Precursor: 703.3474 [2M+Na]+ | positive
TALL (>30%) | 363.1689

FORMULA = C20H24N2O3
INSTRUMENT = Bruker timsTOF Pro 2
COLLISION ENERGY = 40 eV
CCS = 270.3
